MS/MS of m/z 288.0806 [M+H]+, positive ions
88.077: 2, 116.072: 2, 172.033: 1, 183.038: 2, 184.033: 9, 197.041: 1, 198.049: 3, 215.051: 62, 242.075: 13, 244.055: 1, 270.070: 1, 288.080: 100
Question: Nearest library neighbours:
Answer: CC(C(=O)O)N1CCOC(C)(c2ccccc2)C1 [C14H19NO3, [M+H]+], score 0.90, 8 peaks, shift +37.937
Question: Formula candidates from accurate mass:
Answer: C9H16F2NO5P (-0.3 ppm), C13H15ClFNO3 (+3.0 ppm), C9H8F3N7O (-3.2 ppm), C9H19FNO4PS (-8.1 ppm); 40 CHNOPSFCl formulas within 10 ppm
Question: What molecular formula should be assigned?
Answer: C13H15ClFNO3
Question: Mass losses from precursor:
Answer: CH2O2 (formic acid (or H2O + CO)) to 242.075
Question: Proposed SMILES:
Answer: CC(C(=O)O)N1CCOC(c2ccc(F)c(Cl)c2)C1
Question: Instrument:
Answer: Bruker timsTOF Pro 2
Question: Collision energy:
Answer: 20 eV
Question: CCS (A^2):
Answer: 167.3
